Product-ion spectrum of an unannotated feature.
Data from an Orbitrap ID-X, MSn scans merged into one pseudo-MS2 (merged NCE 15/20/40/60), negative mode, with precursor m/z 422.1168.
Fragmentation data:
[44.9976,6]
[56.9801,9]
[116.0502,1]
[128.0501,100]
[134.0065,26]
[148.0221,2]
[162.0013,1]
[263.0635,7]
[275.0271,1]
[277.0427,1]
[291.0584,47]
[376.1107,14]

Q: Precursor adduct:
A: [M+HCOO]-
Q: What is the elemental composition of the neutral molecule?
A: C21H19N3O2S
Q: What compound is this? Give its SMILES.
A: CC(C)NC(=O)Cn1cc(C(=O)c2cc3cccnc3s2)c2ccccc21
